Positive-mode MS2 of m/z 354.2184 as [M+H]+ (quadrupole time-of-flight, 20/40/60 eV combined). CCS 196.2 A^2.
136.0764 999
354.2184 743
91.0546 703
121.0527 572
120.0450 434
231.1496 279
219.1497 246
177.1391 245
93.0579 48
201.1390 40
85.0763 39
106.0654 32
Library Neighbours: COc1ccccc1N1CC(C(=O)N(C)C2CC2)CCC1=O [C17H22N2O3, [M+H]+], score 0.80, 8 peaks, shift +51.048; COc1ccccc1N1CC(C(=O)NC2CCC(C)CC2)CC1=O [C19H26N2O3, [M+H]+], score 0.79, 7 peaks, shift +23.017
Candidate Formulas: C14H27N9S (+0.3 ppm), C21H27N3O2 (+2.3 ppm), C15H29F2N3O4 (-4.2 ppm), C11H31N9S2 (-9.2 ppm); 31 CHNOPSFCl formulas within 10 ppm
Formula: C21H27N3O2
Fragments: 136.0764 C8H10NO+, 121.0527 C7H7NO+, 91.0546 C7H7+
Smiles: COc1ccccc1NCCC(=O)N1CCN(Cc2ccccc2)CC1
